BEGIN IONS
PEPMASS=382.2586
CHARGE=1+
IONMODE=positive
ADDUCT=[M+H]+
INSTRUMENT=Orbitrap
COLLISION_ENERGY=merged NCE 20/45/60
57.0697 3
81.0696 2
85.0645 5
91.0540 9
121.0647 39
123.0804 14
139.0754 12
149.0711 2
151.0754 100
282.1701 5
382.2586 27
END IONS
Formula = C21H35NO5
Groups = alcohol, methoxy, tertiary amine, benzene ring, piperidine
Smiles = COc1ccc(OC)c(COCC(O)CN2C(C)(C)CC(O)CC2(C)C)c1
